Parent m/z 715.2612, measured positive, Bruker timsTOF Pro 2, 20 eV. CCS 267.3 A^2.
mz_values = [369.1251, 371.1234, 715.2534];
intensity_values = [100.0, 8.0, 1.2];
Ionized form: [2M+Na]+
Assigned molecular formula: C18H22N2O3S
